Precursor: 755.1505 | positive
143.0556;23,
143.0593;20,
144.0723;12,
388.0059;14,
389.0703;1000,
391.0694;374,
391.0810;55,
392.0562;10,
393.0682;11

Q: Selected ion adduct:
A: [2M+Na]+
Q: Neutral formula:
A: C17H19ClN2O3S
Q: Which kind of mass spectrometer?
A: Bruker timsTOF Pro 2
Q: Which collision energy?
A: 60 eV
Q: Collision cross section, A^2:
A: 277.8
